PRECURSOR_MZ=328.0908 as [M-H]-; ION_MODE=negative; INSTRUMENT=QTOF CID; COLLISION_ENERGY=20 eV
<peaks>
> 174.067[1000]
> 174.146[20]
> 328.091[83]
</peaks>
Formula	C17H13F2N3O2
Fragments	174.067 C9H8N3O-
Groups	amide, benzene ring, pyrimidine, aryl fluoride
Smiles	c1(F)cc(CC(=O)NCc2nc3ccccc3c(=O)[nH]2)ccc1F
